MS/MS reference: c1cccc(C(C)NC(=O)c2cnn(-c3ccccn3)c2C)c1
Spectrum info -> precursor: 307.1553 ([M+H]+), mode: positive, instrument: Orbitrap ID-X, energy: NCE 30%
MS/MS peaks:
strong (>30%): 105.0695 [C8H9+] 203.0925 [C10H11N4O+]
medium (5-30%): 160.0866 [C9H10N3+] 186.0659 [C10H8N3O+]
weak (<5%): 307.1556 [C18H19N4O+]
